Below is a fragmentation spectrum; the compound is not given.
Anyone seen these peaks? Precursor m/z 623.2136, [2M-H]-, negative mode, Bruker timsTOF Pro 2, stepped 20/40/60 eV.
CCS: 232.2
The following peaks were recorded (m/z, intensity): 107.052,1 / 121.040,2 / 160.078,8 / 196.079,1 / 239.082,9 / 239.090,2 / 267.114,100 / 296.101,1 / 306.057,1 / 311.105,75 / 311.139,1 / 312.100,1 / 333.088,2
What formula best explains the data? C17H16N2O4. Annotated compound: 6-{[(4R)-8-methyl-3,4-dihydro-2H-1-benzopyran-4-yl]carbamoyl}pyridine-2-carboxylic acid. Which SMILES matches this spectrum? Cc1cccc2c1OCCC2NC(=O)c1cccc(C(=O)O)n1.
